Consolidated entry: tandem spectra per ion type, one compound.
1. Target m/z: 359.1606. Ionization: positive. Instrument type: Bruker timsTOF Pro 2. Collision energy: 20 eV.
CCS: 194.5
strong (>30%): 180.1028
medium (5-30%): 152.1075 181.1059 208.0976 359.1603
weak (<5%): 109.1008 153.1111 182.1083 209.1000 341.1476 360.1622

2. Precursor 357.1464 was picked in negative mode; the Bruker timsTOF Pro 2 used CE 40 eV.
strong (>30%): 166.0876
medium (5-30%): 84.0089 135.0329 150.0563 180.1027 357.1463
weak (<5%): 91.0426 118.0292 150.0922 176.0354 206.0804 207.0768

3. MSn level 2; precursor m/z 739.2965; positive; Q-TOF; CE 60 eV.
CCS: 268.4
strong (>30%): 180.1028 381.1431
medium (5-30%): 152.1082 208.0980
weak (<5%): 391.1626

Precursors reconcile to 358.1533 from 359.1606 as [M+H]+; 358.1537 from 357.1464 as [M-H]-; 358.1536 from 739.2965 as [2M+Na]+.
1. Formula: C19H22N2O5
2. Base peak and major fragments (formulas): from the [M-H]- precursor, 180.1027 C10H14NO2-; 166.0876 C9H12NO2-; 150.0563 C8H8NO2-; 135.0329 C7H5NO2-; 84.0089 C3H2NO2-
3. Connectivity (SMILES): COC(=O)c1ccc(NC(=O)CN2C(=O)CC3(CCCCC3)C2=O)cc1
